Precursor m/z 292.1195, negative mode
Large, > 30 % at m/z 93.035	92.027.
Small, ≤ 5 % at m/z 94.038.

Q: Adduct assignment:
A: [M-H]-
Q: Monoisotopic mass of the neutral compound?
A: 293.1263
Q: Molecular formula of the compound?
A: C15H19NO5
Q: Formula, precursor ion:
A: C15H18NO5-
Q: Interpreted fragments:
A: 93.035 C6H5O-, 92.027 C6H4O-
Q: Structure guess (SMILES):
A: O=C(O)c1ccc(OCCNC(=O)C2CCOCC2)cc1
Q: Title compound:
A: 4-{2-[(oxan-4-yl)formamido]ethoxy}benzoic acid
Q: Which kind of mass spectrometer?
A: Bruker timsTOF Pro 2
Q: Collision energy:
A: 60 eV
Q: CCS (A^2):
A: 168.9
